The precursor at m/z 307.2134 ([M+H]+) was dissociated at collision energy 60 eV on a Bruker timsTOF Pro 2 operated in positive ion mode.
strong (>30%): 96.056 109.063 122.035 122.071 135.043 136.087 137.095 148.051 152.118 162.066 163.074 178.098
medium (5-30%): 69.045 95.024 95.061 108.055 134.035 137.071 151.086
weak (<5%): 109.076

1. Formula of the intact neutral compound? C16H26N4O2
2. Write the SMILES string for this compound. CC(NC(=O)Nc1cnc(C(C)(C)C)nc1)C1CCOCC1
